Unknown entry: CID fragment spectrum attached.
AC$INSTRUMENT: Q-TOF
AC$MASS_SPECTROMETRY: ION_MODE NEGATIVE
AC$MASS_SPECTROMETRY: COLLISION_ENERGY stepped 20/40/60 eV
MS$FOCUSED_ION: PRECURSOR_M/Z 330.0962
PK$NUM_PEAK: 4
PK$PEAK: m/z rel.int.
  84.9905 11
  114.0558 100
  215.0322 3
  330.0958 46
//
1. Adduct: [M-H]-
2. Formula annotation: C15H16F3NO4
3. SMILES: O=C(O)C1CCCN1C(=O)CCc1ccccc1OC(F)(F)F
